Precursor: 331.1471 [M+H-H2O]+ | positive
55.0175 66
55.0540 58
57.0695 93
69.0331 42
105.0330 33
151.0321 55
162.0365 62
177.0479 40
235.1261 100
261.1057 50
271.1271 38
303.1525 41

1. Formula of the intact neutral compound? C18H24N2O3S
2. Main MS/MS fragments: 261.1057 C14H17N2OS+; 235.1261 C13H19N2S+; 162.0365 C9H8NS+; 151.0321 C7H7N2S+; 69.0331 C4H5O+; 57.0695 C4H9+; 55.0540 C4H7+; 55.0175 C3H3O+
3. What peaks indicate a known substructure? 57.0695 = butyl cation
4. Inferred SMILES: CC(C)(C)C1CCc2c(sc(NC(=O)CCCC(=O)O)c2C#N)C1
5. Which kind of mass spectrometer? Orbitrap ID-X
6. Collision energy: NCE 60%
